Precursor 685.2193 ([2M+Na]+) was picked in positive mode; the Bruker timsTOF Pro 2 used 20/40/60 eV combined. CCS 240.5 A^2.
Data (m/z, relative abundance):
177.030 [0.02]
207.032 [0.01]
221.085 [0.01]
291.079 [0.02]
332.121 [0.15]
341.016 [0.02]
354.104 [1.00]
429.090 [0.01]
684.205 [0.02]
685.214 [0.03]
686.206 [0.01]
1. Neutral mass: 331.1144
2. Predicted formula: C14H16F3N3O3
